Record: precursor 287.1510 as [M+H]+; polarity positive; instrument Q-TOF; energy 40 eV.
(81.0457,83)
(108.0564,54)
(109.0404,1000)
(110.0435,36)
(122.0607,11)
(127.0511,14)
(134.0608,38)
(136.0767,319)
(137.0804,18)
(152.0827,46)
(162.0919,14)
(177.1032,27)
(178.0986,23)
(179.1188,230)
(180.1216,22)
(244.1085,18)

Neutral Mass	286.1430
Candidate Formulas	C8H18N10S (+0.2 ppm), C12H19FN4O3 (-1.4 ppm), C7H20ClFN8O (+1.6 ppm), C15H18N4O2 (+2.6 ppm); 22 CHNOPSFCl formulas within 10 ppm
Formula	C15H18N4O2
Precursor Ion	C15H19N4O2+
Fragments	179.1188 C10H15N2O+, 152.0827 C7H10N3O+, 136.0767 C8H10NO+, 134.0608 C8H8NO+, 109.0404 C5H5N2O+, 108.0564 C5H6N3+, 81.0457 C4H5N2+
Smiles	Cc1nc(C(=O)N2CCN(c3cccc(O)c3)CC2)c[nH]1
